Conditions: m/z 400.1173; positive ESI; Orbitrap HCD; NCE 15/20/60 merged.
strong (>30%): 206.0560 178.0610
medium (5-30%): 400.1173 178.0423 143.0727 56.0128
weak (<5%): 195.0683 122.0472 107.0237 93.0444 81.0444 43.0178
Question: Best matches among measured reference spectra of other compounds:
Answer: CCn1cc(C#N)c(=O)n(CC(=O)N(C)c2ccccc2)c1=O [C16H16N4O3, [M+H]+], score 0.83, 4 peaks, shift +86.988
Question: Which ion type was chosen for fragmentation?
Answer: [M+H]+
Question: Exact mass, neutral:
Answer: 399.1098
Question: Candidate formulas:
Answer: C19H18ClN5O3 (+0.5 ppm), C13H25ClF3NO5S (+1.5 ppm), C17H22F5NS2 (-3.4 ppm), C16H25Cl2F2N3S (-3.5 ppm), C14H26NO8PS (-4.1 ppm); 83 CHNOPSFCl formulas within 5 ppm
Question: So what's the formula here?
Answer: C19H18ClN5O3
Question: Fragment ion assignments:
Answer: 206.0560 C9H8N3O3+, 178.0610 C8H8N3O2+, 143.0727 C10H9N+
Question: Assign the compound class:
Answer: Organoheterocyclic compounds > Indoles and derivatives > Indoles
Question: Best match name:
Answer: N-[2-(5-CHLORO-1H-INDOL-3-YL)ETHYL]-2-{3,4-DIMETHYL-7-OXO-6H,7H-[1,2]OXAZOLO[3,4-D]PYRIDAZIN-6-YL}ACETAMIDE
Question: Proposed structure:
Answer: Cc1nn(CC(=O)NCCc2c[nH]c3ccc(Cl)cc23)c(=O)c2noc(C)c12
